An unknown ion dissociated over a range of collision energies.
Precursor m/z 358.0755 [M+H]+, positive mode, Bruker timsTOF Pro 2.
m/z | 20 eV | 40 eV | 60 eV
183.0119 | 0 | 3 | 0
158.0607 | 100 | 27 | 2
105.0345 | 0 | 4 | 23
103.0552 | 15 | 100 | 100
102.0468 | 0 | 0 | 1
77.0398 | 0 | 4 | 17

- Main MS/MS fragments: 158.0607 C10H8NO+; 105.0345 C7H5O+; 77.0398 C6H5+
- Formula: C18H15NO5S
- Structure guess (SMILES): CS(=O)(=O)c1cccc(C(=O)OCc2ncc(-c3ccccc3)o2)c1
